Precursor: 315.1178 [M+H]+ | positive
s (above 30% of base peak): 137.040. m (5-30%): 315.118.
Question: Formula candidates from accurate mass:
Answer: C8H19ClN6O5 (-0.1 ppm), C22H15FO (-0.5 ppm), C14H19FN2O3S (+1.5 ppm), C19H16F2O2 (-4.2 ppm), C11H21Cl2FN4O (+9.2 ppm); 50 CHNOPSFCl formulas within 10 ppm
Question: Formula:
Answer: C14H19FN2O3S
Question: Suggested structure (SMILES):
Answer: Cc1cc(C(=O)N2CCN(S(C)(=O)=O)C(C)C2)ccc1F
Question: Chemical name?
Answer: (2S)-4-(4-fluoro-3-methylbenzoyl)-1-methanesulfonyl-2-methylpiperazine
Question: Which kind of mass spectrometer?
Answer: Bruker timsTOF Pro 2
Question: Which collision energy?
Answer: 20 eV
Question: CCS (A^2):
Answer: 166.1
